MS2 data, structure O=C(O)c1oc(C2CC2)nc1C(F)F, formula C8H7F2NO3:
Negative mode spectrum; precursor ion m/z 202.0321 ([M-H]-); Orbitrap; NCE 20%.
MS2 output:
70.9935 9
118.0295 2
138.0357 52
158.0420 100
202.0321 5
